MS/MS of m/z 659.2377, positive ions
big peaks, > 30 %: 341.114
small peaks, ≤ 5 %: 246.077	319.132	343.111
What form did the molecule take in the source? [2M+Na]+
What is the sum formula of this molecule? C16H19ClN4O
Compute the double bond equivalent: 9
Give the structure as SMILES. Clc1cc(C)c(C(=O)N2CCCC2Cn2ccnn2)cc1C
Instrument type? Bruker timsTOF Pro 2
Energy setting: 20 eV
Collision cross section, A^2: 247.7
